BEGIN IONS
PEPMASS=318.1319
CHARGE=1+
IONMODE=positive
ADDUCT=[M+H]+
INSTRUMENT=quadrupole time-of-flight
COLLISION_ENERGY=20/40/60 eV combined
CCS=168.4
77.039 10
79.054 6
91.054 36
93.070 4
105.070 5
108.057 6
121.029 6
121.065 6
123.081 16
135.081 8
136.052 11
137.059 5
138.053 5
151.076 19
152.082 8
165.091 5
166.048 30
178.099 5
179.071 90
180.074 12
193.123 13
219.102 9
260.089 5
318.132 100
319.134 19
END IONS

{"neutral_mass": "317.1239", "formula": "C15H18F3NO3", "groups": "amide, methoxy, benzene ring, trifluoromethyl", "smiles": "O(C)c1cc(C(=O)N(CC=C)CC(F)(F)F)cc(OC)c1C"}
